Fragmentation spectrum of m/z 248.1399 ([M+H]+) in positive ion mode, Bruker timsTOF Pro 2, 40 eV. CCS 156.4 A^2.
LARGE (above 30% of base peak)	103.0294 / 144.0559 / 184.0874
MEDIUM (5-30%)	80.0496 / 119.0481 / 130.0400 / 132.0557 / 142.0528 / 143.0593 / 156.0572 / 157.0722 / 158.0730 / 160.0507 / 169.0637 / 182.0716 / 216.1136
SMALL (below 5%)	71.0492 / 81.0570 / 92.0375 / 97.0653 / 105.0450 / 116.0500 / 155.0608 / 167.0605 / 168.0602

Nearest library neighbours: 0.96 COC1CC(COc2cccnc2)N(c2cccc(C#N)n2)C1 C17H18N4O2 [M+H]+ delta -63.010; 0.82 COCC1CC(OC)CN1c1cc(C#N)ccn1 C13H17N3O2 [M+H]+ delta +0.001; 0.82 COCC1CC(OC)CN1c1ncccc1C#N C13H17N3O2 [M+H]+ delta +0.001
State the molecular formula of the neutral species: C13H17N3O2
Output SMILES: C1(OC)CC(COC)N(c2ccc(C#N)cn2)C1
